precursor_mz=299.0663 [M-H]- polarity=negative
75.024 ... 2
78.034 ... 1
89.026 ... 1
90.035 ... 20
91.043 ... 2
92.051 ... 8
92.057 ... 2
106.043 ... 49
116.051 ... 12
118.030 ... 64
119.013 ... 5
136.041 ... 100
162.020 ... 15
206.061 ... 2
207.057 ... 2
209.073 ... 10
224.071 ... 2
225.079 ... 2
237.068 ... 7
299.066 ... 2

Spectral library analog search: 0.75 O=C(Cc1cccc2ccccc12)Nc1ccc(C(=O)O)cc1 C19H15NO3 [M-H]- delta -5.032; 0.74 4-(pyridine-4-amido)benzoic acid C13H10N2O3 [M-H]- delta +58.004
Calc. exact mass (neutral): 300.0746
Based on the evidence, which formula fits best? C15H12N2O5
Please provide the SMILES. Cc1cc(C(=O)Nc2cccc(C(=O)O)c2)ccc1[N+](=O)[O-]
MS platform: Bruker timsTOF Pro 2
Collision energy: 40 eV
CCS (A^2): 169.7
